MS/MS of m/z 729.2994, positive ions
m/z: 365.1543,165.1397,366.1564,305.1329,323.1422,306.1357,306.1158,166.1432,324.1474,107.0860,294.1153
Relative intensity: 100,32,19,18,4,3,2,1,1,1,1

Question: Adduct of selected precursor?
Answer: [2M+H]+
Question: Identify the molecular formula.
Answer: C18H24N2O4S
Question: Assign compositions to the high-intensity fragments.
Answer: 323.1422 C16H23N2O3S+; 165.1397 C10H17N2+
Question: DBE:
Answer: 8
Question: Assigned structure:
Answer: CC(=O)N1CCCC1C1CCCN1C(=O)c1ccc(S(C)(=O)=O)cc1
Question: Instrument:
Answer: Bruker timsTOF Pro 2
Question: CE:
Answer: 40 eV
Question: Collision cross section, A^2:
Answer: 252.2
